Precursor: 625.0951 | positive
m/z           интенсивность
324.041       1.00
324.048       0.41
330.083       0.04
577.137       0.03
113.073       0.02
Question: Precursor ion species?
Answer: [2M+Na]+
Question: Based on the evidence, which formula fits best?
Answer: C14H11N3O3S
Question: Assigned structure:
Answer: O=C(O)c1csc(CNC(=O)c2cccc3cc[nH]c23)n1
Question: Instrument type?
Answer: Bruker timsTOF Pro 2
Question: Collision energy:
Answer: 20 eV
Question: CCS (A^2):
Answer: 221.9
